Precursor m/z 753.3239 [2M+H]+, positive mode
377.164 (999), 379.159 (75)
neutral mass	376.1569
formula	C18H24N4O3S
precursor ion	C36H49N8O6S2+
instrument	Bruker timsTOF Pro 2
collision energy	40 eV
ccs	255.6
